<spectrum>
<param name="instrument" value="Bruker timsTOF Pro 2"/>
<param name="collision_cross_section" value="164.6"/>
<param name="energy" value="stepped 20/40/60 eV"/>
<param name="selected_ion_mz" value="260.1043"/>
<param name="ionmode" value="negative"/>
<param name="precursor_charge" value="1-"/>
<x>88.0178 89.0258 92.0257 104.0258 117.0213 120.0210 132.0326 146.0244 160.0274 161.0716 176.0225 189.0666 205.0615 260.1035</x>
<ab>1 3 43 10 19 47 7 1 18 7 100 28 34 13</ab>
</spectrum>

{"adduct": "[M-H]-", "formula": "C13H15N3O3", "groups": "amide; benzene ring", "smiles": "CCOc1ccc(C(=O)Nc2nonc2CC)cc1"}
